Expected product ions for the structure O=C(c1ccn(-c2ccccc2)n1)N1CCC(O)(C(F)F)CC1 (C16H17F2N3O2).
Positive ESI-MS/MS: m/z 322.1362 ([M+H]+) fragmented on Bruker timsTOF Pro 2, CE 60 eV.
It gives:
171.0561 : 100
142.0534 : 57
116.0502 : 92 C5H7FNO+
115.0426 : 3 C5H6FNO+
89.0392 : 23 C4H6FO+
77.0394 : 5 C3H6FO+
